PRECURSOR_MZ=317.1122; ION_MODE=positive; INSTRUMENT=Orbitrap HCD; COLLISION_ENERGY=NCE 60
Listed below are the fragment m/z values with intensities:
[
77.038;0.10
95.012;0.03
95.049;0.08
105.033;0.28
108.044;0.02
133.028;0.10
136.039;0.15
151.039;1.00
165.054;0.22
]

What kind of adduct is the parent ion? [M+H]+. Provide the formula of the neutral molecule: C16H16N2O5. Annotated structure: COc1ccc(C(=O)NCc2ccc(OC)c(C(=O)O)c2)cn1.
